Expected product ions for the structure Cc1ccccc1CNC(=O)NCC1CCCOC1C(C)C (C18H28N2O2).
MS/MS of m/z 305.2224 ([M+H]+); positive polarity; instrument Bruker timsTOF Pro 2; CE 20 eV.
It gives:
305.223 29
184.134 14
165.103 11
158.155 100
141.128 17
123.117 11
122.097 19
105.070 48
